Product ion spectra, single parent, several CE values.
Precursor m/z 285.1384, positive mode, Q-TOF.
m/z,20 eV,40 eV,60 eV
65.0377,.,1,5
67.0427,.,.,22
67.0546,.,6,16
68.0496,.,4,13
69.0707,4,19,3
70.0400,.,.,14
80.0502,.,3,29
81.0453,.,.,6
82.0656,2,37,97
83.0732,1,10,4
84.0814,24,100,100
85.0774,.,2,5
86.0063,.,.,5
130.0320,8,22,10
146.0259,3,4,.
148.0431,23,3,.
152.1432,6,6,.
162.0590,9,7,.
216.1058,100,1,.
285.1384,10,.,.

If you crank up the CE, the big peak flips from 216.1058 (C10H18NO2S+) to 84.0814 (C5H10N+).
Which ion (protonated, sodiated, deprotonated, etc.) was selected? [M+H]+
Formula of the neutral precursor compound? C12H20N4O2S
Enter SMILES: O=S(=O)(CCC1CC1)N1CCCC(n2ccnn2)C1
Exam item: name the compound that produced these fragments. 1-(2-cyclopropylethanesulfonyl)-3-(1H-1,2,3-triazol-1-yl)piperidine
